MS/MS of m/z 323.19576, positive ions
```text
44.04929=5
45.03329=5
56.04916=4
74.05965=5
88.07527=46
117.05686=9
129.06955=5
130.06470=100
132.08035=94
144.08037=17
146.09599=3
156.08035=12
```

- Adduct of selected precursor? [M+H]+
- What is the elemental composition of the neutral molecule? C17H26N2O4
- What's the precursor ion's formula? C17H27N2O4+
- Annotate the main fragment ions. 156.08035 C11H10N+; 144.08037 C10H10N+; 132.08035 C9H10N+; 130.06470 C9H8N+; 88.07527 C4H10NO+
- Structure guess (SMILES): COCC(O)CN(CCO)CC(O)Cn1ccc2ccccc21
- Proposed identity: 1-[(2-HYDROXY-3-METHOXYPROPYL)(2-HYDROXYETHYL)AMINO]-3-(1H-INDOL-1-YL)PROPAN-2-OL
- Instrument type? Orbitrap ID-X
- Which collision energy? NCE 60%
